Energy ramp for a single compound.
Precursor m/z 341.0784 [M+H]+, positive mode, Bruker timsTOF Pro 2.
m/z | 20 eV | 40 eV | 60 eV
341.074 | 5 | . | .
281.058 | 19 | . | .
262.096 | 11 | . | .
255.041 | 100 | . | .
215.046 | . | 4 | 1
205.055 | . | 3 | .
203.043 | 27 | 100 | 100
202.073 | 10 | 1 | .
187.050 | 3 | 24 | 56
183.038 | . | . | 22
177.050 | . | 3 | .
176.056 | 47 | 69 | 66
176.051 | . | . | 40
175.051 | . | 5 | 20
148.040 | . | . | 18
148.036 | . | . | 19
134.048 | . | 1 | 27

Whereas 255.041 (C8H10F3N2O2S+) is the most intense fragment under gentle conditions, 203.043 (C8H6F3N2O+) prevails under harsh ones.
1. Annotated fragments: 281.058 C12H13N2O4S+; 255.041 C8H10F3N2O2S+; 203.043 C8H6F3N2O+
2. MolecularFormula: C12H15F3N2O4S
3. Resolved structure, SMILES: c1cc(NS(C)(=O)=O)c(NC(=O)C(C)OC)cc1C(F)(F)F
